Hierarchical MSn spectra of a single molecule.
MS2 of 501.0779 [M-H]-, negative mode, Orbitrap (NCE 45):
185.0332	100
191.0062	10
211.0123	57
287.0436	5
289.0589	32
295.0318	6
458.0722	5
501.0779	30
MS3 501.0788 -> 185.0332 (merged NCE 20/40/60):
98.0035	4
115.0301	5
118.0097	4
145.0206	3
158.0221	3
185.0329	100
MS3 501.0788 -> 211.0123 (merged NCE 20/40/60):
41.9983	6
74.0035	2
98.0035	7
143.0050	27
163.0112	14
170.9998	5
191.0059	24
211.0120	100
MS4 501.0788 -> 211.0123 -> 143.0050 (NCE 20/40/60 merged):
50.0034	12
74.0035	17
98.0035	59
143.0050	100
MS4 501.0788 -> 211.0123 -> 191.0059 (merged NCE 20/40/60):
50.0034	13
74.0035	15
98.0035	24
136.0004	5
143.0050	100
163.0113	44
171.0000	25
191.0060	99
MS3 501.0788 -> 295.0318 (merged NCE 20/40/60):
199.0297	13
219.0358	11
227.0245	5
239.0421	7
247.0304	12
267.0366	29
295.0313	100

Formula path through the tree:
C24H11F6N4O2- -(C16H7F3N2O2)-> C8H4F3N2-
C24H11F6N4O2- -(C15H9F3N2O)-> C9H2F3N2O- -(FH)-> C9HF2N2O-
formula	C24H12F6N4O2
smiles	N#Cc1ccc(NC(=O)c2cccc(C(=O)Nc3ccc(C#N)c(C(F)(F)F)c3)c2)cc1C(F)(F)F
name	DJ-V-159
